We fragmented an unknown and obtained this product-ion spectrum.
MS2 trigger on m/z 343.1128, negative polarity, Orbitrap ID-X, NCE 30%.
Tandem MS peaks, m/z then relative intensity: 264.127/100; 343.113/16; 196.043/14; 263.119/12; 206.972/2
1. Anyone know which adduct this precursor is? [M-H]-
2. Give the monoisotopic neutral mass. 344.1195
3. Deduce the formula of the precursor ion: C18H19N2O3S-
4. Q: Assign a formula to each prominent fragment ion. 264.127 C17H16N2O-, 263.119 C17H15N2O-, 196.043 C9H10NO2S-
5. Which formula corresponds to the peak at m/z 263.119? C17H15N2O-
6. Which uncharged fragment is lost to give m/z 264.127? CH3O2S
7. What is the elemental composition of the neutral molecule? C18H20N2O3S
8. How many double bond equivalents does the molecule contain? 10
9. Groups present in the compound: amide; aniline nitrogen; sulfonamide; benzene ring
10. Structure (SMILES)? CCc1ccc(NC(=O)c2ccc3c(c2)CCN3S(C)(=O)=O)cc1
